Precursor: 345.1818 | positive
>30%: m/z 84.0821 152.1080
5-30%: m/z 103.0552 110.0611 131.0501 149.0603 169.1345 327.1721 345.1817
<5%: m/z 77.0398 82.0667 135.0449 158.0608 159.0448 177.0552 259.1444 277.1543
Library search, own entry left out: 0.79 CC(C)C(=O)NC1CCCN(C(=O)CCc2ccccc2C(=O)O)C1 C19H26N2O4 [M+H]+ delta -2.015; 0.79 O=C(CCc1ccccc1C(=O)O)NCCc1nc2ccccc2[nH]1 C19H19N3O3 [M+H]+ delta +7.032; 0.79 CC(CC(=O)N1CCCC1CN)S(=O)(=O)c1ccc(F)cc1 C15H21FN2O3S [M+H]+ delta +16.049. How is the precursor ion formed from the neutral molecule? [M+H]+. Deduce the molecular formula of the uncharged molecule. C19H24N2O4. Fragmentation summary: 327.1721 C19H23N2O3+, 169.1345 C9H17N2O+, 152.1080 C9H14NO+, 149.0603 C9H9O2+, 131.0501 C9H7O+, 110.0611 C6H8NO+, 103.0552 C8H7+, 84.0821 C5H10N+. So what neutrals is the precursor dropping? H2O (water) to 327.1721. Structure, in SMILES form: O=C(CCc1ccccc1C(=O)O)NC1CCN(C(=O)C2CC2)CC1. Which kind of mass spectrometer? Bruker timsTOF Pro 2. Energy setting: stepped 20/40/60 eV. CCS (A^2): 178.9.
